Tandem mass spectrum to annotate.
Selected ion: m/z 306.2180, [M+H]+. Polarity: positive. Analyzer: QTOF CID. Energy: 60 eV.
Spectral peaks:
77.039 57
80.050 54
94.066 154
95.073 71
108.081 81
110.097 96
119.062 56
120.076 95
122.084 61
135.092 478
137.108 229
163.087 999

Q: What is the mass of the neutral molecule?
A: 305.2103
Q: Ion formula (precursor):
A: C17H28N3O2+
Q: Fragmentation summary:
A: 163.087 C9H11N2O+, 137.108 C8H13N2+, 135.092 C8H11N2+, 122.084 C7H10N2+, 110.097 C7H12N+, 108.081 C7H10N+, 95.073 C6H9N+, 94.066 C6H8N+
Q: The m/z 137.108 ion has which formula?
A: C8H13N2+
Q: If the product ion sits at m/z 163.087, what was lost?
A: C8H17NO
Q: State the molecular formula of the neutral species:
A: C17H27N3O2
Q: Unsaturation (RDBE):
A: 6
Q: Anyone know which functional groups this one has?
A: methoxy, urea, pyridine
Q: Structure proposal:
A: COC1(C)CC(NC(=O)Nc2c(C)cc(C)nc2C)C1(C)C
